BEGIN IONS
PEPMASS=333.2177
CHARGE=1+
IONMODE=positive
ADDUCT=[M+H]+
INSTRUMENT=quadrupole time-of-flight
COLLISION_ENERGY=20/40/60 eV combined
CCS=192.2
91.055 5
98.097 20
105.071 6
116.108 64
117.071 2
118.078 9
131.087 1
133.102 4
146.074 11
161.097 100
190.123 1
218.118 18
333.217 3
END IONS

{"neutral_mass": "332.2100", "candidate_formulas": "C19H28N2O3 (+1.3 ppm), C14H28F4N2O2 (+5.2 ppm), C17H25FN6 (-6.2 ppm), C19H28F4 (-6.9 ppm), C16H32N2O3S (-8.9 ppm); 18 CHNOPSFCl formulas within 10 ppm", "formula": "C19H28N2O3", "fragments": "218.118 C13H16NO2+, 161.097 C11H13O+, 146.074 C10H10O+, 116.108 C6H14NO+, 98.097 C6H12N+", "groups": "amide, alcohol, benzene ring, piperidine", "smiles": "C1CCN(C(=O)CNC(=O)c2ccc(C(C)(C)C)cc2)C(C)C1O"}
